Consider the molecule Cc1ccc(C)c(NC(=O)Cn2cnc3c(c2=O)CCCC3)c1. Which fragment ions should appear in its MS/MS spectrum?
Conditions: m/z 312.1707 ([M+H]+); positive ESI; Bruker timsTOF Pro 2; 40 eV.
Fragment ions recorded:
95.060:4 C5H7N2+
96.081:3
107.086:3 C8H11+
119.086:2
124.076:6
133.077:2 C8H9N2+
134.097:20 C9H12N+
135.094:7 C8H11N2+
147.069:6 C9H9NO+
151.087:100 C8H11N2O+
162.092:4 C10H12NO+
163.088:10 C9H11N2O+
191.082:3 C10H11N2O2+
312.171:4 C18H22N3O2+
CCS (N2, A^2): 179.0
